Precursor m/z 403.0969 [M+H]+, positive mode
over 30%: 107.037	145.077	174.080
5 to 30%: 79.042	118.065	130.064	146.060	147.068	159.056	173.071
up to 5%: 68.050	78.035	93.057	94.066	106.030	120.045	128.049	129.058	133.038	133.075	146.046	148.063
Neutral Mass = 402.0886
Candidate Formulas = C14H21F3N2O4S2 (+0.3 ppm), C19H18N2O6S (+2.7 ppm), C12H21ClFN4O6P (+6.2 ppm), C21H19ClO6 (+6.5 ppm), C18H11ClN10 (+9.8 ppm); 226 CHNOPSFCl formulas within 10 ppm
Formula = C19H18N2O6S
Fragments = 174.080 C10H10N2O+; 173.071 C10H9N2O+; 159.056 C9H7N2O+; 145.077 C9H9N2+; 118.065 C8H8N+
Groups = carboxylic acid; aniline nitrogen; sulfonamide; benzene ring
Smiles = Cc1cc(S(=O)(=O)Nc2ccc3oc(C4CC4)nc3c2)ccc1OCC(=O)O
Instrument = Bruker timsTOF Pro 2
Collision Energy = 60 eV
Ccs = 185.0
